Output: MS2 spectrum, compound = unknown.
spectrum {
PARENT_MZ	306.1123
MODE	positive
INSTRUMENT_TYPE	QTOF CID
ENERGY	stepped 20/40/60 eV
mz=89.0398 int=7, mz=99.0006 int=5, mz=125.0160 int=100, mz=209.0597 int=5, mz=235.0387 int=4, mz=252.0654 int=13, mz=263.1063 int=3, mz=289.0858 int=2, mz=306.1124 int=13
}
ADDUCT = [M+H]+
FORMULA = C14H16ClN5O
SMILES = O=C(NCC1CC1)Nc1ncn(Cc2ccc(Cl)cc2)n1
